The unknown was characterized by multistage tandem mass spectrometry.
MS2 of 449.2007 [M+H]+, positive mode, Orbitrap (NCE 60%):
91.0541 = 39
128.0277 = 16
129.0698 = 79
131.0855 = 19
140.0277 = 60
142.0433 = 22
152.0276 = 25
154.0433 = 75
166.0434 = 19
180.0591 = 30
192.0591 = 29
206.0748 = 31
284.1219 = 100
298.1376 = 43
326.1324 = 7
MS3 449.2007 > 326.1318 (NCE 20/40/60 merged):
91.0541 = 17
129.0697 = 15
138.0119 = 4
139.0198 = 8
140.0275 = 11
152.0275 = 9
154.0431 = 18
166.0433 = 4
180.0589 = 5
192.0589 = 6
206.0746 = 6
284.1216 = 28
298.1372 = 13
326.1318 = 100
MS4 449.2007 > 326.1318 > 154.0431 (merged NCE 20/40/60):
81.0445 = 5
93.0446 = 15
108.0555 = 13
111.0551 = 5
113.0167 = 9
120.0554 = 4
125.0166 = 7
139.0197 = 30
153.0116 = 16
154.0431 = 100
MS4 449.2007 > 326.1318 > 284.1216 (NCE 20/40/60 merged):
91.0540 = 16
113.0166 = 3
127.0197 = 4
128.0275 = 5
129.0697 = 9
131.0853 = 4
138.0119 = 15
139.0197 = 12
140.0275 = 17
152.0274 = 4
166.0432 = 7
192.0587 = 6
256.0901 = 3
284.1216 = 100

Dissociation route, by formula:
C25H29N4O2S+ -(C7H9NO)-> C18H20N3OS+ -(C12H12O)-> C6H8N3S+
C25H29N4O2S+ -(C7H9NO)-> C18H20N3OS+ -(C2H2O)-> C16H18N3S+
Question: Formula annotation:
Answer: C25H28N4O2S
Question: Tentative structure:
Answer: COc1ccccc1NC(=O)CSc1nccnc1N1CCC(Cc2ccccc2)CC1
